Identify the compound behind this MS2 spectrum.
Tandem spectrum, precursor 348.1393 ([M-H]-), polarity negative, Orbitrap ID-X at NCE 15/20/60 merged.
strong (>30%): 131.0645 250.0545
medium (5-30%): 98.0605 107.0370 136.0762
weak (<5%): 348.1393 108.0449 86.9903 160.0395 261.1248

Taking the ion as [M-H]-, the neutral mass is 348.1393 + 1.0073 = 349.1466 Da.
A 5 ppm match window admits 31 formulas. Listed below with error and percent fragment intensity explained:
C10H23N9OS2 -0.3 ppm, 99%
C9H25ClFN7O2S +0.8 ppm, 96%
C17H23N3O3S +1.6 ppm, 100%
C14H24FN3O4S -1.7 ppm, 100%
Result: C17H23N3O3S (+1.6 ppm, RDBE 8). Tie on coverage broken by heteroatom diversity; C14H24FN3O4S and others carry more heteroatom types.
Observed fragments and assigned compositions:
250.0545 C12H12NO3S-, loss of C5H10N2
136.0762 C8H10NO-, loss of C9H12N2O2S
131.0645 C5H11N2S-, loss of C12H11NO3
107.0370 C6H5NO-, loss of C11H17N2O2S
98.0605 C5H8NO-, loss of C12H14N2O2S
The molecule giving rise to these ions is c1ccc(NC(=O)C2CC(=O)N(CC)C(=NCC)S2)cc1OCC (C17H23N3O3S).
